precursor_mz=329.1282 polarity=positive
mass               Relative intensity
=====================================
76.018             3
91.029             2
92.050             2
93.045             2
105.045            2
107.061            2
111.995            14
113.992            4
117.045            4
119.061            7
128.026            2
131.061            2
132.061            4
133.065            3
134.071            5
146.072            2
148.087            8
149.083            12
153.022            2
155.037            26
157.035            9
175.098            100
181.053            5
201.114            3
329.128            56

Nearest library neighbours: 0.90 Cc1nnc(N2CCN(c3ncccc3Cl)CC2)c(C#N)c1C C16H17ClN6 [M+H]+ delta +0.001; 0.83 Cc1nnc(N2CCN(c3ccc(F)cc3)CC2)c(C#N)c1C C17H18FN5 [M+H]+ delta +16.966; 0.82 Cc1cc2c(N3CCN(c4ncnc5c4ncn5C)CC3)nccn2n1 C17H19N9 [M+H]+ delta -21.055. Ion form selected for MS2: [M+H]+. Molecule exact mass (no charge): 328.1203. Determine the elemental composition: C16H17ClN6. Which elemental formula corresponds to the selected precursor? C16H18ClN6+. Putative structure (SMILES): C1CN(c2nnc(C)c(C)c2C#N)CCN1c1ccc(Cl)cn1. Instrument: Bruker timsTOF Pro 2. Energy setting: stepped 20/40/60 eV. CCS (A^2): 175.4.
